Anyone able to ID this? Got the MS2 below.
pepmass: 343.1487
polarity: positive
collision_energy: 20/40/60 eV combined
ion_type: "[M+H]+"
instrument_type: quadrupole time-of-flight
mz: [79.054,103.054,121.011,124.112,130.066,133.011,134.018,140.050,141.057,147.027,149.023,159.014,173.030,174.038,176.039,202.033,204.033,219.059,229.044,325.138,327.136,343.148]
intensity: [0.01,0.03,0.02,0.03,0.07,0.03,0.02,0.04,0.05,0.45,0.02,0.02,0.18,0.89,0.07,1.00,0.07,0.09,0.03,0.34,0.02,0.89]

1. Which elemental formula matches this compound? C19H22N2O2S
2. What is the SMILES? Cc1nc(-c2cccs2)ccc1C(=O)NCC(O)(C1CC1)C1CC1
3. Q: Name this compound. N-(2,2-dicyclopropyl-2-hydroxyethyl)-2-methyl-6-(thiophen-2-yl)pyridine-3-carboxamide
